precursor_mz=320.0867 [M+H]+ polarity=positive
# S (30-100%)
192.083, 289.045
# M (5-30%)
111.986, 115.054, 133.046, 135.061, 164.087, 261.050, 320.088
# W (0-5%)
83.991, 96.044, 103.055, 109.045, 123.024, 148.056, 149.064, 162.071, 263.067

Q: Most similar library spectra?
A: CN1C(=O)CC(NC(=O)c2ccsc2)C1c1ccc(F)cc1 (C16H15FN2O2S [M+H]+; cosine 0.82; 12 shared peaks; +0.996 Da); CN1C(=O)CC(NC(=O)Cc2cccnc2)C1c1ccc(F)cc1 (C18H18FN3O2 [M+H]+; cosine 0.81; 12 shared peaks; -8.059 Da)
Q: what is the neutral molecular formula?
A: C15H14FN3O2S
Q: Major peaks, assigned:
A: 289.045 C14H10FN2O2S+, 261.050 C13H10FN2OS+, 192.083 C11H11FNO+, 135.061 C9H8F+, 133.046 C9H6F+
Q: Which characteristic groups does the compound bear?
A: amide, lactam, benzene ring, thiazole, aryl fluoride
Q: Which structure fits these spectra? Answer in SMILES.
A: CN1C(=O)CC(NC(=O)c2cscn2)C1c1ccc(F)cc1
Q: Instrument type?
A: Bruker timsTOF Pro 2
Q: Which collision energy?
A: 20/40/60 eV combined
Q: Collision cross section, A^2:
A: 173.8
